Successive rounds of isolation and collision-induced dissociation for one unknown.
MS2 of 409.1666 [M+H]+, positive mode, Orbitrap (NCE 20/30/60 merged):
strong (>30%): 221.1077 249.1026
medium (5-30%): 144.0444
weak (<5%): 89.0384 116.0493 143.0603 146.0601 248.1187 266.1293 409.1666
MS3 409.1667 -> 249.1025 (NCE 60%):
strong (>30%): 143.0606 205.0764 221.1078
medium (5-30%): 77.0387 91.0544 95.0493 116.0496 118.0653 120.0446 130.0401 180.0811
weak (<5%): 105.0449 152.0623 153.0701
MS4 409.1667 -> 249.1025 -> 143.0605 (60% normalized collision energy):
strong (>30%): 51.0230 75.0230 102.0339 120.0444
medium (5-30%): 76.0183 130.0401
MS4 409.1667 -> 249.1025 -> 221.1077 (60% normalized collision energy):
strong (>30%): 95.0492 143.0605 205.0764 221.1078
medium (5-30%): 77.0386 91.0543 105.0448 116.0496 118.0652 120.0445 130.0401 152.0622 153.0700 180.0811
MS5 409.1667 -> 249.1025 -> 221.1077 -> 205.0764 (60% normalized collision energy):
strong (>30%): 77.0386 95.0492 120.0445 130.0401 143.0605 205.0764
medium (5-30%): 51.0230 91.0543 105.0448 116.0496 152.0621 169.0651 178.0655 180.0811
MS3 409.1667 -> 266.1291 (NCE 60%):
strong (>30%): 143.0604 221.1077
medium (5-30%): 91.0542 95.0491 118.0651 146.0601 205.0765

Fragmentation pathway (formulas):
C25H21N4O2+ -(C9H8N2O)-> C16H13N2O+ -(C7H6O)-> C9H7N2+
C25H21N4O2+ -(C9H8N2O)-> C16H13N2O+ -(CO)-> C15H13N2+ -(CH4)-> C14H9N2+
C25H21N4O2+ -(C9H5NO)-> C16H16N3O+
FORMULA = C25H20N4O2
CLASS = Carboxylic acids and derivatives / Amino acids, peptides, and analogues
SMILES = CN1C(=O)C(NC(=O)c2cc3ccccc3[nH]2)N=C(c2ccccc2)c2ccccc21
NAME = Devazepide
